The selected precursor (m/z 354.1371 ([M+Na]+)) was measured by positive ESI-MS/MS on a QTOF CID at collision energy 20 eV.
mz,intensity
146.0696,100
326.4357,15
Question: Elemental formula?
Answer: C16H21N5OS
Question: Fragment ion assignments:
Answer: 146.0696 C6H9N3Na+
Question: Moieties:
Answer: urea, thiazole
Question: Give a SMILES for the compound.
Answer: CN(Cc1cnccn1)C(=O)Nc1ncc(C2CCCCC2)s1
Question: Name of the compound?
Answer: 3-(5-cyclohexyl-1,3-thiazol-2-yl)-1-methyl-1-[(pyrazin-2-yl)methyl]urea
